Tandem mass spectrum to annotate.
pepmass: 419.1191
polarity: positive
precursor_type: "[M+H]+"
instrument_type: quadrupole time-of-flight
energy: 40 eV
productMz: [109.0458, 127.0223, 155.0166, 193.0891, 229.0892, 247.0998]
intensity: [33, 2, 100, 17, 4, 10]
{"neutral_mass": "418.1111", "fragments": "155.0166 C7H7O2S+; 109.0458 C7H6F+", "diagnostic_ions": "109.0458 = fluorobenzyl", "formula": "C19H19FN4O4S", "smiles": "COc1ccc(S(=O)(=O)CCC(=O)Nc2ncn(Cc3cccc(F)c3)n2)cc1", "name": "N-{1-[(3-fluorophenyl)methyl]-1H-1,2,4-triazol-3-yl}-3-(4-methoxybenzenesulfonyl)propanamide"}
